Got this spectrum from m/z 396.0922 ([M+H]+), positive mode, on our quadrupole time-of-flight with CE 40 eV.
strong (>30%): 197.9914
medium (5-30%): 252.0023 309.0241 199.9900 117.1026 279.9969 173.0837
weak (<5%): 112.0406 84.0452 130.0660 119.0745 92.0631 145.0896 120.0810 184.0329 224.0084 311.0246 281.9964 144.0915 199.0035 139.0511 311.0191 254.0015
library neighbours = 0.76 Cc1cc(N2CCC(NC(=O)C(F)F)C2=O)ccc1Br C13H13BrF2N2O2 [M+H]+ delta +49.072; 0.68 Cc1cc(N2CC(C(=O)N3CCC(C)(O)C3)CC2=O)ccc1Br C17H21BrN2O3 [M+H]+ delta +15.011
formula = C17H22BrN3O3
fragments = 309.0241 C13H14BrN2O2+, 279.9969 C12H11BrNO2+, 252.0023 C11H11BrNO+, 197.9914 C8H9BrN+, 117.1026 C5H13N2O+
rdbe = 8
smiles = CCCNC(=O)CNC(=O)C1CC(=O)N(c2ccc(Br)c(C)c2)C1
